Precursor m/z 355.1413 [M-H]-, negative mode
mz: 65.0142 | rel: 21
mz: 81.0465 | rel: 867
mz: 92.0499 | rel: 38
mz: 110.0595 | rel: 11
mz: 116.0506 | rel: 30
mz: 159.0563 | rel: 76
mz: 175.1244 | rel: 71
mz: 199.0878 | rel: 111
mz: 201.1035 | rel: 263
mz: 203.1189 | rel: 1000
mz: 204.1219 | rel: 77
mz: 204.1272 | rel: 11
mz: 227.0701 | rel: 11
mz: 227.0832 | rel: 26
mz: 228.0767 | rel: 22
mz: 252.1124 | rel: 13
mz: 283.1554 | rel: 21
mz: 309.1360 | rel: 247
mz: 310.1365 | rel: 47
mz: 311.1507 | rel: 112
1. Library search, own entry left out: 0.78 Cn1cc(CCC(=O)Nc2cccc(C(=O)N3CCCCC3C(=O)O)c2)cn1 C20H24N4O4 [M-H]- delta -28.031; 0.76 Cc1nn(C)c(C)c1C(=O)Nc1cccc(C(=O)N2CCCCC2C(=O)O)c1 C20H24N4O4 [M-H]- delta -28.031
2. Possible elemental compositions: C18H20N4O4 (+0.3 ppm), C11H17F5N8 (-3.0 ppm), C13H29ClN4OS2 (+4.1 ppm), C12H22F2N4O6 (-6.1 ppm), C8H21ClF4N8O (+6.4 ppm); 71 CHNOPSFCl formulas within 10 ppm
3. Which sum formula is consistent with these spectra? C18H20N4O4
4. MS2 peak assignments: 203.1189 C12H15N2O-; 201.1035 C12H13N2O-; 81.0465 C4H5N2-
5. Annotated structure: Cn1cc(C(=O)Nc2cccc(C(=O)N3CCCCC3C(=O)O)c2)cn1
6. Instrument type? Bruker timsTOF Pro 2
7. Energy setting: 40 eV
8. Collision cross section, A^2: 183.9
